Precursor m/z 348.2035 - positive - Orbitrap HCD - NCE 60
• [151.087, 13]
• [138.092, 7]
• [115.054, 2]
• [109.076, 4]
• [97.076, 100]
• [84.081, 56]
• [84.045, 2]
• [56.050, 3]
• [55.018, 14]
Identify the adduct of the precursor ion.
[M+H]+
What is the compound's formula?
C17H25N5O3
Identify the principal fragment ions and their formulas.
97.076 C5H9N2+, 84.081 C5H10N+, 55.018 C3H3O+
Library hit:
3-(3,5-DIMETHYL-1H-PYRAZOL-1-YL)-1-{3-[(3-METHYL-1,2,4-OXADIAZOL-5-YL)METHOXY]PIPERIDIN-1-YL}PROPAN-1-ONE
Structure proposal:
Cc1cc(C)n(CCC(=O)N2CCCC(OCc3nc(C)no3)C2)n1
